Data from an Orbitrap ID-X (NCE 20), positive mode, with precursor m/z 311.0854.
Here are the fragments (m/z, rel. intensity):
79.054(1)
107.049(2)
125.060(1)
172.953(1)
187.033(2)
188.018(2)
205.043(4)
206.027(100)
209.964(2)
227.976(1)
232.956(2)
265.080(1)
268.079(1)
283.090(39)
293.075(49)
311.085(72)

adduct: [M+H-H2O]+
formula: C17H16N2O3S
groups: amide; alcohol; benzene ring; furan; thiazole
smiles: CC(O)(CNC(=O)c1csc(-c2ccccc2)n1)c1ccco1
